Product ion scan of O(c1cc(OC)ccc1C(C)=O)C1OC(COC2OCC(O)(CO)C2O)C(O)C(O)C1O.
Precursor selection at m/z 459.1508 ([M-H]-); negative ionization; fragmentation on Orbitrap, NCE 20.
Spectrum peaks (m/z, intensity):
**S 30-100%** 165.0548 [C9H9O3-]	293.0869 [C11H17O9-]
**M 5-30%** 89.0239 [C3H5O3-]	233.0652 [C9H13O7-]
